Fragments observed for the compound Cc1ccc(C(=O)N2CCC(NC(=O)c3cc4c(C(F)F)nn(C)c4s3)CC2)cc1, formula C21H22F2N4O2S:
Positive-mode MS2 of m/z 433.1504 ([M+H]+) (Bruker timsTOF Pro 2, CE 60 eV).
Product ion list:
Mid-size peaks (5 to 30%) at m/z 215.0093.
Big peaks (over 30%) at m/z 91.0549,119.0502.
CCS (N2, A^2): 211.1
